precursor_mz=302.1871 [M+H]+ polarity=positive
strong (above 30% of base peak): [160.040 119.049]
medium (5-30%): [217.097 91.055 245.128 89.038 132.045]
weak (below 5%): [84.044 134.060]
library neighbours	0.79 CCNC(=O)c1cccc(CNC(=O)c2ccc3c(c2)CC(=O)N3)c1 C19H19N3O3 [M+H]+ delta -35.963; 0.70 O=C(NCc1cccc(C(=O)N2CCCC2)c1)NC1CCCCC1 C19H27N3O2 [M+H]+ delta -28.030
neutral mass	301.1790
formula	C17H23N3O2
fragments	245.128 C14H17N2O2+; 217.097 C12H13N2O2+; 160.040 C9H6NO2+; 132.045 C8H6NO+; 119.049 C8H7O+; 91.055 C7H7+; 89.038 C7H5+; 84.044 C4H6NO+
rdbe	8
smiles	O=C(NCc1cccc(C(=O)N2CCCCC2)c1)N1CCC1
instrument	Bruker timsTOF Pro 2
collision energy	40 eV
ccs	172.6
